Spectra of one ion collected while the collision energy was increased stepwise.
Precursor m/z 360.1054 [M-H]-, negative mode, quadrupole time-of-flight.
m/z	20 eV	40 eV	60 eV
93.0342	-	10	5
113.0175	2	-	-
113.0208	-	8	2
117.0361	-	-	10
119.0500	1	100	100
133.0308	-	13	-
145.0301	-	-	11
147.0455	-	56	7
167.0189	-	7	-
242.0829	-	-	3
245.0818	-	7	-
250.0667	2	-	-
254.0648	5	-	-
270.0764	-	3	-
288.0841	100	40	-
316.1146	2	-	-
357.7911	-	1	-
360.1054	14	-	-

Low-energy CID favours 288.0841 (C16H12F2NO2-), whereas high-energy CID favours 119.0500 (C8H7O-).
For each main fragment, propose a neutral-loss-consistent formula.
288.0841 C16H12F2NO2-, 147.0455 C9H7O2-, 145.0301 C9H5O2-, 119.0500 C8H7O-, 93.0342 C6H5O-
Which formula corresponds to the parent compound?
C19H17F2NO4
SMILES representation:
O=C(O)CCN(Cc1ccc(F)c(F)c1)C(=O)C1Cc2ccccc2O1
